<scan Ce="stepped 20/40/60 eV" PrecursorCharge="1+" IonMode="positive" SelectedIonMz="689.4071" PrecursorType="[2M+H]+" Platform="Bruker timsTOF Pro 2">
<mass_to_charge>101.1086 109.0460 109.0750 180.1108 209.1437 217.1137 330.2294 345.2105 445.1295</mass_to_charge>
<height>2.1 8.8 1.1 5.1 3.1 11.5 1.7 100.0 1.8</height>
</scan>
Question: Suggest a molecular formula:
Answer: C19H25FN4O
Question: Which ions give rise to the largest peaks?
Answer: 217.1137 C13H14FN2+; 209.1437 C12H18FN2+
Question: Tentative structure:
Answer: Cc1n[nH]c(C)c1CC(=O)N1CCN(Cc2ccc(F)cc2)CC1C
